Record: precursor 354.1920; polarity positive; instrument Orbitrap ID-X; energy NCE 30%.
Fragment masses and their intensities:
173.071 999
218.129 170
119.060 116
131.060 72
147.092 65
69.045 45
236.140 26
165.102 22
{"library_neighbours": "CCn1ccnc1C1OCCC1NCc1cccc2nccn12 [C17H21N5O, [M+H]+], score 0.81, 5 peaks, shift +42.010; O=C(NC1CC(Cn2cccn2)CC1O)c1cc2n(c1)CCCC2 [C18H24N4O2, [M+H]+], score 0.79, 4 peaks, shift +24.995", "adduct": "[M+H]+", "neutral_mass": "353.1852", "formula": "C19H23N5O2", "smiles": "O=C(CCn1ccc2cccnc21)NC1CC(Cn2cccn2)CC1O"}
